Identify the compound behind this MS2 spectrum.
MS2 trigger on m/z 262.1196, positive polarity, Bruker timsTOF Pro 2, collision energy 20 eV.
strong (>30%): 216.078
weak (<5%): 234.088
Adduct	[M+H]+
Neutral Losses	C2H6O (ethanol) to 216.078
Formula	C13H15N3O3
Smiles	c1(-n2cnc(C(=O)OCC)c2N)ccc(OC)cc1
